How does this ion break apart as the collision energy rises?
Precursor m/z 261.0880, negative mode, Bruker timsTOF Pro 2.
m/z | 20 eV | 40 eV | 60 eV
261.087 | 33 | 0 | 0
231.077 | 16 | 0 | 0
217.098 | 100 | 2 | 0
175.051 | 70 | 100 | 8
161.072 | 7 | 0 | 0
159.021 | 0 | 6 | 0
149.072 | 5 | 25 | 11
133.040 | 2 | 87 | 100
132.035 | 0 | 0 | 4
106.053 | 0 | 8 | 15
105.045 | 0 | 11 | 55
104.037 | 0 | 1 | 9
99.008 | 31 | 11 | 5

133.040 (C7H5N2O-) becomes the base peak at high energy, while 217.098 (C12H13N2O2-) holds that role at low energy.
Adduct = [M-H]-
Fragments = 231.077 C12H11N2O3-; 217.098 C12H13N2O2-; 175.051 C9H7N2O2-; 149.072 C8H9N2O-; 133.040 C7H5N2O-; 105.045 C6H5N2-; 99.008 C4H3O3-
Formula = C13H14N2O4
Smiles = CC(=O)Nc1ccc(N2CC(C(=O)O)CC2=O)cc1
